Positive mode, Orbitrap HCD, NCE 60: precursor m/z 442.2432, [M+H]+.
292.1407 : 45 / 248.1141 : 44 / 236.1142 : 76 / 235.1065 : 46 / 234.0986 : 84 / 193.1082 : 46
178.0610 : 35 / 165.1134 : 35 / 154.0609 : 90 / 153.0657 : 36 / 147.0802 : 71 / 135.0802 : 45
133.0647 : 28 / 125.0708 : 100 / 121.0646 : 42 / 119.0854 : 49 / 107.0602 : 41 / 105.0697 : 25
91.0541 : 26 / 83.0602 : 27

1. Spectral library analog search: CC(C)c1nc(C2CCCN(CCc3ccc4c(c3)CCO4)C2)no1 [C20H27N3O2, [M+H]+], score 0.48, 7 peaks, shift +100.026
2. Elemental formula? C23H31N5O4
3. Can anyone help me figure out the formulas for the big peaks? 236.1142 C10H14N5O2+, 234.0986 C10H12N5O2+, 147.0802 C10H11O+
4. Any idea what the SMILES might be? Cc1ccc(C(C)C)c(OCC(O)Cn2c(N3CCCC3)nc3c2c(=O)[nH]c(=O)n3C)c1
